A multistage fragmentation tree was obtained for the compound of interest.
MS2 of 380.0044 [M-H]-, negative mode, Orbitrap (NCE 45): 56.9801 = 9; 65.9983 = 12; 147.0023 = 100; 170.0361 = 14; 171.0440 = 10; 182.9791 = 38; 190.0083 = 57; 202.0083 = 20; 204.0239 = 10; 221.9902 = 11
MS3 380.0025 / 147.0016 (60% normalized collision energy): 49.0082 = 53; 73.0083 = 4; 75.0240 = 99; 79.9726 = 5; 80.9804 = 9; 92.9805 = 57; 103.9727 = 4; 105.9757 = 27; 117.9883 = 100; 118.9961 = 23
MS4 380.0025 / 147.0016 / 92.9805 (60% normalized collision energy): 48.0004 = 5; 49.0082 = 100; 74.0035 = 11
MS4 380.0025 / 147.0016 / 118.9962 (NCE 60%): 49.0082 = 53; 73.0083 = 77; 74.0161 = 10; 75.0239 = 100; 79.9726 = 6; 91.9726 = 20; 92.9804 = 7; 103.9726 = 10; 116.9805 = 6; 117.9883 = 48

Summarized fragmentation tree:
C16H12Cl2N3O2S-, minus C9H9Cl2NO2 gives C7H3N2S-, minus C2H2N2 gives C5HS-
C16H12Cl2N3O2S-, minus C9H9Cl2NO2 gives C7H3N2S-, minus N2 gives C7H3S-
Assigned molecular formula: C16H13Cl2N3O2S. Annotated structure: O=C(NCC(O)c1cccc(Cl)c1)c1cn[nH]c1-c1ccc(Cl)s1.
